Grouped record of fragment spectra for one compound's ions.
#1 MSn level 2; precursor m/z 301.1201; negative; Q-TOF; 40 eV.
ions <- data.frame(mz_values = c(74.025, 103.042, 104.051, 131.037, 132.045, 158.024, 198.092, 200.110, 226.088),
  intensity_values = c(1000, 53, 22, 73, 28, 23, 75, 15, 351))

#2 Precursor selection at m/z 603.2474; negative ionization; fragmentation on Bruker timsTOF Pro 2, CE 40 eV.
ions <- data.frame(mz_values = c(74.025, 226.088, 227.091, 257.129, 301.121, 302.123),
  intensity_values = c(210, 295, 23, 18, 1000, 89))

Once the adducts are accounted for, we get 302.1274 from 301.1201 as [M-H]-; 302.1273 from 603.2474 as [2M-H]-.
FORMULA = C16H18N2O4
FRAGMENTS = from the [2M-H]- precursor, 301.121 C16H17N2O4-, 226.088 C14H12NO2-, 74.025 C2H4NO2-
SMILES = O=C(O)CNC(=O)Cc1ccc(NC(=O)C2CC=CC2)cc1
